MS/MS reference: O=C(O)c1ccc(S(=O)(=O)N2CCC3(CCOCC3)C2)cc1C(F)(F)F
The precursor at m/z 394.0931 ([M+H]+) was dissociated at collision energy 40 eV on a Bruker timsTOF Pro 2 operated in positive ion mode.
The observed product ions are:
Product m/z	Height
67.0549	0.26
79.0552	0.58
91.0527	0.13
95.0863	0.66
97.1005	0.14
105.0691	0.12
107.0865	0.14
108.0845	0.13
122.0960	0.19
126.0904	0.12
140.1082	0.13
141.1100	0.17
141.1137	0.15
169.0100	0.83
169.0158	0.28
189.0158	0.44
217.0224	1.00
252.9783	0.89
282.0065	0.18
